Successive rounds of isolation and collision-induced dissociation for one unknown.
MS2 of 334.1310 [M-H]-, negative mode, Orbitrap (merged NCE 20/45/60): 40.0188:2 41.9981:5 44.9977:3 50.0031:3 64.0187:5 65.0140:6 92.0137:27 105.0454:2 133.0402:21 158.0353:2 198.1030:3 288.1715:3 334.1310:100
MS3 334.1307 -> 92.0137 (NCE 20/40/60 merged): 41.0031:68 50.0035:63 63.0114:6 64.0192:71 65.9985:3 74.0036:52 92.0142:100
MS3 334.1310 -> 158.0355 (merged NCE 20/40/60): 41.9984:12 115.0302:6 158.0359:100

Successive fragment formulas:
C18H16N5O2- -(C10H12N2O)-> C8H4N3O-
- Anyone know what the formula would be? C18H17N5O2
- SMILES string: CC(C)n1ncc2ccc(NC(=O)c3cc(-c4ccco4)[nH]n3)cc21
